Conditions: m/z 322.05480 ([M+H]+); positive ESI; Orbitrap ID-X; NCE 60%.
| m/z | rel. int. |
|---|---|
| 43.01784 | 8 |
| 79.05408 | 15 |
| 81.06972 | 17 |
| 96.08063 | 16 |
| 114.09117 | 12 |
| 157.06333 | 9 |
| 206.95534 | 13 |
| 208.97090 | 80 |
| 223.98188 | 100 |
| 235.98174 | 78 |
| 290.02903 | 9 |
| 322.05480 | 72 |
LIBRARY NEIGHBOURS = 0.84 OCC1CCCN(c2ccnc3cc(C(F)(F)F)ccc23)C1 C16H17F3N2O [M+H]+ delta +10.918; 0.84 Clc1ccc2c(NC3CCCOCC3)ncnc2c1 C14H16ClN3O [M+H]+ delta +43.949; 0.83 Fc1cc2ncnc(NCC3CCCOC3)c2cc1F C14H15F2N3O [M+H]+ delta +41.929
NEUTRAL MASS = 321.0477
FORMULA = C14H16BrN3O
FRAGMENTS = 235.98174 C9H7BrN3+; 223.98188 C8H7BrN3+; 208.97090 C8H6BrN2+; 206.95534 C8H4BrN2+; 114.09117 C6H12NO+; 96.08063 C6H10N+; 81.06972 C6H9+; 79.05408 C6H7+
SMILES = OCC1CCCN(c2ncnc3ccc(Br)cc23)C1
